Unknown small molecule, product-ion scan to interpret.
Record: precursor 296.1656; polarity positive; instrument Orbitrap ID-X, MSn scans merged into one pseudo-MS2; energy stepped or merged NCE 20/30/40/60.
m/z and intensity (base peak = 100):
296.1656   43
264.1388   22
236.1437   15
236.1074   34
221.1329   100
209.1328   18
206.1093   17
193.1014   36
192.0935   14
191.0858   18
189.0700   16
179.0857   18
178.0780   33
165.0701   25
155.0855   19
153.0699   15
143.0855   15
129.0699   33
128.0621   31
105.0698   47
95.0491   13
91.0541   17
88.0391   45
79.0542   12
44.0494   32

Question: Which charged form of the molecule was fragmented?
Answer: [M+H-H2O]+
Question: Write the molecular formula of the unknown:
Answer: C19H23NO3
Question: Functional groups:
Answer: alcohol; methoxy; carbamate; benzene ring; pyrrolidine; alkyne
Question: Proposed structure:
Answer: COC(=O)N1CCC2C1CCCC2(O)C#Cc1cccc(C)c1
Question: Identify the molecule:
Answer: Mavoglurant
